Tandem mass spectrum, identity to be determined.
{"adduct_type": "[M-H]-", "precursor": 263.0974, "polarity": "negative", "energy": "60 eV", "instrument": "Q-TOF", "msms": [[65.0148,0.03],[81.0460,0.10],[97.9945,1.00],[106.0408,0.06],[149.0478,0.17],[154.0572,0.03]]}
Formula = C12H16N4OS
Smiles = Cn1cc(C(=O)Nc2nc(C(C)(C)C)cs2)cn1
